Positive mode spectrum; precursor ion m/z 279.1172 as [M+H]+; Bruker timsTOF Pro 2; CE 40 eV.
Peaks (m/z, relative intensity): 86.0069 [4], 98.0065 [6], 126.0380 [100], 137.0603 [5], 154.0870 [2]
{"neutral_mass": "278.1089", "fragments": "137.0603 C8H9O2+; 126.0380 C6H8NS+; 86.0069 C3H4NS+", "formula": "C14H18N2O2S", "rdbe": "7", "smiles": "s1ccnc1C(C)(C)NC(=O)c1occc1C(C)C"}
